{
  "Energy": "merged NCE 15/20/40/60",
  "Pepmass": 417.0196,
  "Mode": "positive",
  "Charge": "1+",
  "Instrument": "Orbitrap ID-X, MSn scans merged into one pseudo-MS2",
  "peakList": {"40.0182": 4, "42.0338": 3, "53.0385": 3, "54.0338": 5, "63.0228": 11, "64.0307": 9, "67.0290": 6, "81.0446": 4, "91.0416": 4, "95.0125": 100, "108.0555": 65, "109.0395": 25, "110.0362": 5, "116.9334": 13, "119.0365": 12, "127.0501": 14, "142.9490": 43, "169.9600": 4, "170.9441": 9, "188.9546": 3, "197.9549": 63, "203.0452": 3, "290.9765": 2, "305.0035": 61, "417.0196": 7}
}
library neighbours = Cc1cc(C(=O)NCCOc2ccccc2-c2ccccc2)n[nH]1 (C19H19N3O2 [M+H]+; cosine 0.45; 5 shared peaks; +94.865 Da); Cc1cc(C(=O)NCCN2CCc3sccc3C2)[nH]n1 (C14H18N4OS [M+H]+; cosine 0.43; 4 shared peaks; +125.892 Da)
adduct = [M+H]+
neutral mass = 416.0120
formula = C17H13BrN4O4
precursor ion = C17H14BrN4O4+
fragments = 305.0035 C12H10BrN4O+, 197.9549 C7H5BrNO+, 142.9490 C5H4Br+, 108.0555 C5H6N3+, 95.0125 C5H3O2+
groups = ester; amide; benzene ring; furan; pyrazole; aryl bromide
smiles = Cc1cc(C(=O)NN=Cc2cc(Br)ccc2OC(=O)c2ccco2)n[nH]1
